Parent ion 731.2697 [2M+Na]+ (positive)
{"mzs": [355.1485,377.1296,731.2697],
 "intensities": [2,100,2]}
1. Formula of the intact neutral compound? C20H22N2O2S
2. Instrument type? Bruker timsTOF Pro 2
3. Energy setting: 20 eV
4. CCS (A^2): 264.2
